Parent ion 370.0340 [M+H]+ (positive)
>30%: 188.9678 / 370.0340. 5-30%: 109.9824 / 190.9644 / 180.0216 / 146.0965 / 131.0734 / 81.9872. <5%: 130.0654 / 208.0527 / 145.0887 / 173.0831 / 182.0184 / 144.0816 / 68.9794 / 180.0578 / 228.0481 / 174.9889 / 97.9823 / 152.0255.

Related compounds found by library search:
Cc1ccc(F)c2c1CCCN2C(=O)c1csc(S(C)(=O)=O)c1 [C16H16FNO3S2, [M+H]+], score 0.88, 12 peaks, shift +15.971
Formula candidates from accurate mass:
C15H8N5O5P (+1.1 ppm), C11H13FNO10P (+1.7 ppm), C16H16ClNO3S2 (+1.9 ppm), C16H13ClFNO4S (+8.0 ppm); 151 CHNOPSFCl formulas within 10 ppm
Elemental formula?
C16H16ClNO3S2
Q: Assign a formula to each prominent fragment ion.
208.0527 C11H11ClNO+; 188.9678 C6H5O3S2+; 180.0216 C9H7ClNO+; 146.0965 C10H12N+; 145.0887 C10H11N+; 131.0734 C9H9N+; 130.0654 C9H8N+; 81.9872 C4H2S+
Functional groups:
amide; sulfone; benzene ring; thiophene; aryl chloride
Identify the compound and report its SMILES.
Cc1cc(Cl)cc2c1N(C(=O)c1csc(S(C)(=O)=O)c1)CCC2
MS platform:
Bruker timsTOF Pro 2
Energy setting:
stepped 20/40/60 eV
Collision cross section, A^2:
180.5
